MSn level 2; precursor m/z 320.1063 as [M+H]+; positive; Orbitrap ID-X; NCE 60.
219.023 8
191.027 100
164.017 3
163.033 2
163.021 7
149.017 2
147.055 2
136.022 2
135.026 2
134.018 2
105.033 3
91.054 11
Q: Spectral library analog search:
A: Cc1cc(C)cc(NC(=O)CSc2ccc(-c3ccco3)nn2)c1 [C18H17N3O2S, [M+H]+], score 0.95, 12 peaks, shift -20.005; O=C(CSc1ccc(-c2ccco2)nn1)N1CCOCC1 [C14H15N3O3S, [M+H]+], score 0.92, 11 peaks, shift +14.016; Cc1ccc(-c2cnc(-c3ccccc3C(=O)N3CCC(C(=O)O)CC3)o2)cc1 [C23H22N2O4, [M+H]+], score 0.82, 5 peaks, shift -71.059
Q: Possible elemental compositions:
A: C15H17N3O3S (-0.1 ppm), C8H23ClN5O2PS (-2.6 ppm), C15H15ClFN5 (-3.1 ppm), C9H23Cl2N5OS (-3.2 ppm), C12H15F2N3O5 (+3.3 ppm); 29 CHNOPSFCl formulas within 5 ppm
Q: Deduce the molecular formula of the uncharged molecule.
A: C15H17N3O3S
Q: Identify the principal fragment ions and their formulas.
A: 219.023 C10H7N2O2S+, 191.027 C9H7N2OS+
Q: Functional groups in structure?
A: amide, thioether, furan
Q: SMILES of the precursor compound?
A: O=C(CSc1ccc(-c2ccco2)nn1)NCC1CCCO1
